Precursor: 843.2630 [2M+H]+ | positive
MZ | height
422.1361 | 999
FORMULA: C17H22F3N3O4S
INSTRUMENT: Bruker timsTOF Pro 2
COLLISION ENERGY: 20 eV
CCS: 265.8
